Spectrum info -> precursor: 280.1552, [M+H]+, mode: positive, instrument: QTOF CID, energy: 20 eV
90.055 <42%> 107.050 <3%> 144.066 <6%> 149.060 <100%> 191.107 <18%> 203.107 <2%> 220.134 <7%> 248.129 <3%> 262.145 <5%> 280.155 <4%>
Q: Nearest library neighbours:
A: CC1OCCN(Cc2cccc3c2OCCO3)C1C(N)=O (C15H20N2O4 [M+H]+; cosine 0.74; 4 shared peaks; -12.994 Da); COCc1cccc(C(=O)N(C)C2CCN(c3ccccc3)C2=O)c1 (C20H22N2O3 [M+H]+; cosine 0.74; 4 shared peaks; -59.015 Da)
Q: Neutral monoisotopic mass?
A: 279.1471
Q: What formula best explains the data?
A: C15H21NO4
Q: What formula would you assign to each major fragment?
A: 191.107 C12H15O2+; 149.060 C9H9O2+; 90.055 C3H8NO2+
Q: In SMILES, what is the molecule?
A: COC(=O)CNC(=O)CCOc1ccc(C(C)C)cc1
